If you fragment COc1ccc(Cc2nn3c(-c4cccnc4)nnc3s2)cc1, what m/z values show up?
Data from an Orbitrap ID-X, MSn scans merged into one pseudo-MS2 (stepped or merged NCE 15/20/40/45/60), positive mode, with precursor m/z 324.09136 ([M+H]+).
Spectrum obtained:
{"mz_array": [51.02286,77.03844,78.03368,78.04627,91.05403,95.04888,105.04443,121.06448,324.09118],
 "intensity_array": [11,5,7,17,6,3,59,53,100]}
